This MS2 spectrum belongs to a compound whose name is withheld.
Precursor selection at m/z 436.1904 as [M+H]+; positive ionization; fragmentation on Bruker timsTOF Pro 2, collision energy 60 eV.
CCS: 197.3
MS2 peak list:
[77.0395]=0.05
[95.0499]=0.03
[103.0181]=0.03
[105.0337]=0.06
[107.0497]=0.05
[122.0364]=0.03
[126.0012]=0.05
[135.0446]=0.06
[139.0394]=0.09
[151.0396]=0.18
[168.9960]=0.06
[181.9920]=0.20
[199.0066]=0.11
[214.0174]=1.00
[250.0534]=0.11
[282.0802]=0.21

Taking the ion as [M+H]+, the neutral mass is 436.1904 - 1.0073 = 435.1831 Da.
formula_candidates=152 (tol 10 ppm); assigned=C21H29N3O5S; error=+0.8 ppm; rdbe=9
Going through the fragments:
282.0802 C13H16NO4S+, loss of C8H14N2O
250.0534 C12H12NO3S+, loss of C9H18N2O2
214.0174 C8H8NO4S+, loss of C13H22N2O
199.0066 C8H7O4S+, loss of C13H23N3O
181.9920 C7H4NO3S+, loss of C14H26N2O2
Spectrum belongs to N-cyclopentyl-5-(4-cyclopropanecarbonylpiperazine-1-carbonyl)-2-methoxybenzene-1-sulfonamide (C21H29N3O5S); structure given as COc1ccc(C(=O)N2CCN(C(=O)C3CC3)CC2)cc1S(=O)(=O)NC1CCCC1.
